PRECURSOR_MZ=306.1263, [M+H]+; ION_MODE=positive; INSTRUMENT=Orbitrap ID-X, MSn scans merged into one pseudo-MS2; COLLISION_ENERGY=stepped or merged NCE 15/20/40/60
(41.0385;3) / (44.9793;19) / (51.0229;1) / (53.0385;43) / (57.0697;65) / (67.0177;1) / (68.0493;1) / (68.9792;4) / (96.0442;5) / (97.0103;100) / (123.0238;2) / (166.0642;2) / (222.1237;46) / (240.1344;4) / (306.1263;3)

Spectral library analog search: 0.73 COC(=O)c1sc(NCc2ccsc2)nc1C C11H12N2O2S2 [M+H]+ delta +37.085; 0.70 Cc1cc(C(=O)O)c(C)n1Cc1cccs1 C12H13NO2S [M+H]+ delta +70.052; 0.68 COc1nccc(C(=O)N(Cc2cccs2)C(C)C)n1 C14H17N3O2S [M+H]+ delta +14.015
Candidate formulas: C13H21FNO4P (-0.7 ppm), C15H19N3O2S (-2.5 ppm), C23H15N (-4.7 ppm); 22 CHNOPSFCl formulas within 5 ppm
Give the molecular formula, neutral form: C15H19N3O2S
Which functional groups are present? lactam, thiophene
What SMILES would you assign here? CC(C)(C)c1noc(C2CC(=O)N(Cc3cccs3)C2)n1
